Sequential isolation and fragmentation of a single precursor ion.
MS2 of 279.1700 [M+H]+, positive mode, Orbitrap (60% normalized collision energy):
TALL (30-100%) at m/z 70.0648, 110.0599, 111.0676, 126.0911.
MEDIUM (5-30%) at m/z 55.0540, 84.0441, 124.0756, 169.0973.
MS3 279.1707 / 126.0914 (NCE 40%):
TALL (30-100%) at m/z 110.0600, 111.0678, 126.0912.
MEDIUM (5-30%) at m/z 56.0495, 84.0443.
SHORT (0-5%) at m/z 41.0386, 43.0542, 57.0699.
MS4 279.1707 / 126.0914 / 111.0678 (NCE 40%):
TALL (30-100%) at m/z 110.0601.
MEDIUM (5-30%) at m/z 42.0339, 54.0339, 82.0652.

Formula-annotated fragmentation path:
C15H23N2O3+, minus C8H11NO2 gives C7H12NO+, minus CH3 gives C6H9NO+
1. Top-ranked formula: C15H22N2O3
2. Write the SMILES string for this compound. Cc1nc(C(C)C)oc1C(=O)NC1CCOC1C1CC1
